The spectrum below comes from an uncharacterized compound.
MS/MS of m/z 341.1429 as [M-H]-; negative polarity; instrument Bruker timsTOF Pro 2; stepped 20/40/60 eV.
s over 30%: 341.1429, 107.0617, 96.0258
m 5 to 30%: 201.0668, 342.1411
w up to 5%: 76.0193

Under [M-H]-, neutral M equals 341.1429 + 1.0073 = 342.1502 Da.
Tolerance 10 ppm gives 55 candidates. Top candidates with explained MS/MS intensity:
C13H22F4N4S +0.1 ppm, 95%
C15H20F2N4O3 -0.5 ppm, 95%
C11H19FN10S +0.8 ppm, 95%
C18H19FN4O2 +2.8 ppm, 95%
C13H20ClFN8 +5.3 ppm, 95%
While C18H19FN4O2 and C13H22F4N4S explain an equal share of the peaks, the assignment goes to C18H19FN4O2 (+2.8 ppm, RDBE 11).
Formulas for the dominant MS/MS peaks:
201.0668 C11H9N2O2-, loss of C7H9FN2
107.0617 C6H7N2-, loss of C12H11FN2O2
96.0258 C5H3FN-, loss of C13H15N3O2
Annotation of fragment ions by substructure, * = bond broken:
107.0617 *Nc1ccc(C)cn1
96.0258 *c1ccncc1F
Confirmed: Cc1ccc(NC(=O)C2CCCN(C(=O)c3ccncc3F)C2)nc1 (C18H19FN4O2).
